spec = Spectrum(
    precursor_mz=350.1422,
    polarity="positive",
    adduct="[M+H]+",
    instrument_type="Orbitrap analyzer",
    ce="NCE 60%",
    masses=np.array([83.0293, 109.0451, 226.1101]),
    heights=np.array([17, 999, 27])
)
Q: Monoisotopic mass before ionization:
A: 349.1339
Q: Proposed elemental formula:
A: C19H16FN5O
Q: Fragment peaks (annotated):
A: 109.0451 C7H6F+
Q: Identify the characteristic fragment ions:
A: 109.0451 = fluorobenzyl
Q: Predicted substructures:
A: lactam, benzene ring, pyrimidine, aryl fluoride
Q: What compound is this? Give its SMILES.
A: Cc1nc(-c2cnccn2)nc2c1CCC(=O)N2Cc1ccccc1F
Q: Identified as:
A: 8-[(2-FLUOROPHENYL)METHYL]-4-METHYL-2-(PYRAZIN-2-YL)-5H,6H,7H,8H-PYRIDO[2,3-D]PYRIMIDIN-7-ONE
